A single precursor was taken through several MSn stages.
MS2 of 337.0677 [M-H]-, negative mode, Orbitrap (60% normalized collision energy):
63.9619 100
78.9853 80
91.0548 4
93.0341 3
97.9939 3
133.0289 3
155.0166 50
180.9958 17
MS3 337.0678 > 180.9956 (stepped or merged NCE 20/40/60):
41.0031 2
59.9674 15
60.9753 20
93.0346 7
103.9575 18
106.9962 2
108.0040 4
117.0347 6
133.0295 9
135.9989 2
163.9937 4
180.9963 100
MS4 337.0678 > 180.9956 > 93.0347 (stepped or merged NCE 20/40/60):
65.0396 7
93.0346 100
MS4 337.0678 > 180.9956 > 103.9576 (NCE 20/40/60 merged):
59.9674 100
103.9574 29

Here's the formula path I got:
C15H17N2O3S2- -(C7H12N2S)-> C8H5O3S- -(C6H5)-> C2O3S-
1. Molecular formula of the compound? C15H18N2O3S2
2. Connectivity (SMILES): CC(C)(C)c1csc(NC(=O)CS(=O)(=O)c2ccccc2)n1
